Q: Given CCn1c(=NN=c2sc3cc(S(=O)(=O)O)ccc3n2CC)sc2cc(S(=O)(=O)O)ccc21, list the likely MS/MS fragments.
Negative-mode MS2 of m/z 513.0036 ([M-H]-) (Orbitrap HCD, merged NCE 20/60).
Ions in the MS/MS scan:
m/z abundance
513.0020 100
483.9626 14
455.9304 4
454.9239 40
426.9174 7
404.0055 4
390.9619 9
374.9665 6
346.9598 2
311.0045 3
241.9942 3
241.9684 3
227.9659 12
226.9578 4
213.9630 4
212.9551 9
